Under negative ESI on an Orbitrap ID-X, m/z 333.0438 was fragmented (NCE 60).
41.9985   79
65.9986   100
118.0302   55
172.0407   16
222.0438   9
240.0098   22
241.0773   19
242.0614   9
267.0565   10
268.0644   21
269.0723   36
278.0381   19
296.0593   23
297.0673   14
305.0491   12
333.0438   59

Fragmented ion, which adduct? [M-H]-
Possible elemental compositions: C19H11ClN2O2 (+0.5 ppm), C11H21Cl2FN2S2 (+1.1 ppm), C15H4F2N8 (-4.9 ppm); 54 CHNOPSFCl formulas within 5 ppm
Write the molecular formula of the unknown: C19H11ClN2O2
Deduce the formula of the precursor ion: C19H10ClN2O2-
Informative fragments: 41.9985 = cyanate
Structure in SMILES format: c1ccc(Cl)c(-c2c3c([nH]c(=O)c2C#N)-c2ccccc2OC3)c1
